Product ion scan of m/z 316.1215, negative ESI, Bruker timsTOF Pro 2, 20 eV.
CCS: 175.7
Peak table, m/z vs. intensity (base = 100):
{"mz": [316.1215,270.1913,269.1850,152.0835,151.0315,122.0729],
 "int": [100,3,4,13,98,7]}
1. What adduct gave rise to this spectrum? [M-H]-
2. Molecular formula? C15H16FN5O2
3. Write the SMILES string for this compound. Cc1nnc(C2OCCC2CNc2nc3cccc(F)c3o2)[nH]1
